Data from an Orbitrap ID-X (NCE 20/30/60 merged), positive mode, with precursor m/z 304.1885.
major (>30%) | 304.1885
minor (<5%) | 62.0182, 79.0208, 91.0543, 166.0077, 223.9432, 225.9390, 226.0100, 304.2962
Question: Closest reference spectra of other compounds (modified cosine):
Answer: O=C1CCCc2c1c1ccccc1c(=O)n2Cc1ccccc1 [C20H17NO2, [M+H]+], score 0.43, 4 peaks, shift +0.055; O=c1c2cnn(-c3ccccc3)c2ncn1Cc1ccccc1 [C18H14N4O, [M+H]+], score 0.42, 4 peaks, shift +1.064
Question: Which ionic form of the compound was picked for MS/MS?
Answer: [M+Na]+
Question: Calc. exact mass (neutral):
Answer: 281.1991
Question: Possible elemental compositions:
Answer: C16H27NO3 (+0.7 ppm), C9H27N7OS (-1.8 ppm), C13H28FNO4 (-3.4 ppm), C10H28N5O2P (+4.3 ppm); 6 CHNOPSFCl formulas within 5 ppm
Question: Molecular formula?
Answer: C16H27NO3
